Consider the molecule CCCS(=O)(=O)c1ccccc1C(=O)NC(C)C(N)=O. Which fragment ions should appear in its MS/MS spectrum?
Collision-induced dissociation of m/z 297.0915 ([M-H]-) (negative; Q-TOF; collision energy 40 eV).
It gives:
mzs: [113.0361, 63.9632, 107.0167, 141.0002, 87.0560, 77.0400, 209.0302, 209.0239, 77.0426, 108.0057, 93.0350]
intensities: [100.0, 75.2, 49.1, 21.4, 12.7, 8.8, 6.7, 5.4, 4.4, 2.7, 2.6]
ann: ["C4H5N2O2-", "O2S-", "C3H7O2S-", "C6H5O2S-", "C3H7N2O-", "C6H5-", null, null, null, "C6H4S-", null]
CCS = 165.4
